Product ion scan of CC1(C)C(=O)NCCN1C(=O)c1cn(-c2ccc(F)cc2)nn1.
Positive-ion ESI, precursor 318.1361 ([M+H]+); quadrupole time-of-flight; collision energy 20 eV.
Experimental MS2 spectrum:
strong (>30%): 112.0754 162.0359 233.0832 275.0955 290.1427
medium (5-30%): 111.0924 151.0880 156.0855 164.0517 204.0944 205.0772 232.0990 318.1360
